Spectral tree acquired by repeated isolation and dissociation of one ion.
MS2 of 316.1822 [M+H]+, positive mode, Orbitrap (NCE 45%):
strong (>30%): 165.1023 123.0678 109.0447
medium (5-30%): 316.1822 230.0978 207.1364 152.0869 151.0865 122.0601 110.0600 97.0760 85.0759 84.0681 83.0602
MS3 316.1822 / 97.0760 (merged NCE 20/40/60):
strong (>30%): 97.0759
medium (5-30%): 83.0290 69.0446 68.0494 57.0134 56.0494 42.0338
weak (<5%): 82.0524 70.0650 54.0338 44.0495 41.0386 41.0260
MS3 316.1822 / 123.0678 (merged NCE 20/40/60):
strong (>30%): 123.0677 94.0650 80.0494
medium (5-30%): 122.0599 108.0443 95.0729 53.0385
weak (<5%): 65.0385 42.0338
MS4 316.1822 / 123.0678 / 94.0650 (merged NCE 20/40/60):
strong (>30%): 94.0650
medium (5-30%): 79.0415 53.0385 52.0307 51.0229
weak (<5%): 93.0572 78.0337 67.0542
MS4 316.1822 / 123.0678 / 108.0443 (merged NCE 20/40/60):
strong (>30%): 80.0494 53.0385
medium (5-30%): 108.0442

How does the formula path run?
C18H23FN3O+, minus C13H14FNO gives C5H9N2+
C18H23FN3O+, minus C11H14FN2 gives C7H9NO+, minus CHO gives C6H8N+
C18H23FN3O+, minus C11H14FN2 gives C7H9NO+, minus CH3 gives C6H6NO+
1. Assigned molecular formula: C18H22FN3O
2. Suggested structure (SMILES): Cn1ccc(CN2CCN(Cc3cccc(F)c3)CC2)cc1=O
